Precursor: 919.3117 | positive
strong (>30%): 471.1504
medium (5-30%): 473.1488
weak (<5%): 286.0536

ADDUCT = [2M+Na]+
FORMULA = C21H28N4O3S2
INSTRUMENT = Bruker timsTOF Pro 2
COLLISION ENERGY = 20/40/60 eV combined
CCS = 289.3
